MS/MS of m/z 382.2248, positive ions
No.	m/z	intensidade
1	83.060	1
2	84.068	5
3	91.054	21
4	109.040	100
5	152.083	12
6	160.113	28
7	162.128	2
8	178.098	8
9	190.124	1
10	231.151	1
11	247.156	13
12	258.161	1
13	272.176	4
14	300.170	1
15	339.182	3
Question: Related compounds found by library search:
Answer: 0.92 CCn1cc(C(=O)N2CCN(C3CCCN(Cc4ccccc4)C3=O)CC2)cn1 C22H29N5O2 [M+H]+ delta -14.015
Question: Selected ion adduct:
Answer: [M+H]+
Question: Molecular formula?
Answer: C21H27N5O2
Question: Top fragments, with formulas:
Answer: 160.113 C11H14N+; 109.040 C5H5N2O+; 91.054 C7H7+
Question: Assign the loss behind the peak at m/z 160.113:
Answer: C10H14N4O2
Question: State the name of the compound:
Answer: 1-benzyl-3-[4-(1-methyl-1H-pyrazole-4-carbonyl)piperazin-1-yl]piperidin-2-one
Question: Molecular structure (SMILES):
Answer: c1ccccc1CN1CCCC(N2CCN(C(=O)c3cnn(C)c3)CC2)C1=O
Question: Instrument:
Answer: Bruker timsTOF Pro 2
Question: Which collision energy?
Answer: 40 eV
Question: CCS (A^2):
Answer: 200.5
